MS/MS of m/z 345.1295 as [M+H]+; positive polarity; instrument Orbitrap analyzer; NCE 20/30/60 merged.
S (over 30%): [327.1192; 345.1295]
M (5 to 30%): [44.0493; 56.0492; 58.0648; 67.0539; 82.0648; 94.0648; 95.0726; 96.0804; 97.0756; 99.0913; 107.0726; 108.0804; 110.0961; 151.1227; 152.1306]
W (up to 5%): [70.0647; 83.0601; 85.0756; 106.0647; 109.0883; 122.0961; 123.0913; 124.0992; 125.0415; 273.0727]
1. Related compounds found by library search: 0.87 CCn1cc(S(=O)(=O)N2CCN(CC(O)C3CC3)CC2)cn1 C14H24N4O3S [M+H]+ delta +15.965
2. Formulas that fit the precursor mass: C11H20F3N4O3P (-0.8 ppm), C9H25N6O2PS2 (+1.2 ppm), C15H24N2O3S2 (-1.8 ppm), C17H19F3O4 (-3.8 ppm); 37 CHNOPSFCl formulas within 5 ppm
3. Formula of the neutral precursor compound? C15H24N2O3S2
4. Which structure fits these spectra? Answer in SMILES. CCc1ccc(S(=O)(=O)N2CCN(CC(O)C3CC3)CC2)s1
